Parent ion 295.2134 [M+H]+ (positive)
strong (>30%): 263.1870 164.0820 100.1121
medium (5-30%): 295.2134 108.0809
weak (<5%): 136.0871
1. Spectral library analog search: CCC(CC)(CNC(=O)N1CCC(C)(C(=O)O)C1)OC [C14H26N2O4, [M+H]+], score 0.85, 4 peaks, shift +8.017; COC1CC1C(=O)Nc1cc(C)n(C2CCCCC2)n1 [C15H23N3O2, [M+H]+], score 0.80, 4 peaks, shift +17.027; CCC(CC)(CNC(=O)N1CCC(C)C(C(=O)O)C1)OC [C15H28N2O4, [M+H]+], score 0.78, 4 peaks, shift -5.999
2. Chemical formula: C15H26N4O2
3. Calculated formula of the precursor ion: C15H27N4O2+
4. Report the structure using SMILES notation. CCC(CC)(CNC(=O)C1(Cc2cn[nH]n2)CCC1)OC
5. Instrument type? Orbitrap ID-X
6. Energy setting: NCE 15%
